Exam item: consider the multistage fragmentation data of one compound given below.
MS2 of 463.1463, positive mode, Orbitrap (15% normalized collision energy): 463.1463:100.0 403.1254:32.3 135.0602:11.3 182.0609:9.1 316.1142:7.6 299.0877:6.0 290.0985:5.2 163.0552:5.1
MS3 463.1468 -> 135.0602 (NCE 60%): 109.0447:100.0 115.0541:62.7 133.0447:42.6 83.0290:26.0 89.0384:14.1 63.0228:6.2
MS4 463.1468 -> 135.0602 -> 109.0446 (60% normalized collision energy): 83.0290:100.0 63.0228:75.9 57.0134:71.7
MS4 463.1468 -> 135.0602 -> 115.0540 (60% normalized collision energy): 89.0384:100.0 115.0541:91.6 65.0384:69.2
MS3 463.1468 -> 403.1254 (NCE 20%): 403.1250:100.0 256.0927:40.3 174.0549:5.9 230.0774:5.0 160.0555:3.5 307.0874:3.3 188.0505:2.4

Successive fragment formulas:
C26H21F2N2O4+ -(C2H4O2)-> C24H17F2N2O2+
- State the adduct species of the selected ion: [M+H]+
- Molecular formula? C26H20F2N2O4
- Give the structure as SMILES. C1(c2ccc(F)cc2)(c2ccc(F)cc2)NC(C(=O)OC)C2C(=O)N(c3ccccc3)C(=O)C21
- Library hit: methyl 3,3-bis(4-fluorophenyl)-4,6-dioxo-5-phenyloctahydropyrrolo[3,4-c]pyrrole-1-carboxylate
